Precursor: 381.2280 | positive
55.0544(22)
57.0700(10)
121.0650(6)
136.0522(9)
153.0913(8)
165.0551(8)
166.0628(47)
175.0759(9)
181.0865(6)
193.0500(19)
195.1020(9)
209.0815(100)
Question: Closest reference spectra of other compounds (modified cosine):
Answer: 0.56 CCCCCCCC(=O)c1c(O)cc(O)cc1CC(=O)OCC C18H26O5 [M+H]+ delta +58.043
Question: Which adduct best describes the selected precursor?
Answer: [M+H]+
Question: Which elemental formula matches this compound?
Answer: C21H32O6
Question: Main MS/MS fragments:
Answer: 209.0815 C11H13O4+, 193.0500 C10H9O4+, 166.0628 C9H10O3+, 57.0700 C4H9+, 55.0544 C4H7+
Question: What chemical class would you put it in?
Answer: Organic oxygen compounds > Organooxygen compounds > Carbonyl compounds
Question: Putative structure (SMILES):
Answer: CCCCCCCC(=O)c1cc(OC)c(OC)c(OC)c1CC(=O)OCC
Question: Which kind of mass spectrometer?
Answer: Orbitrap ID-X
Question: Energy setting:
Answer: 60% (normalized)
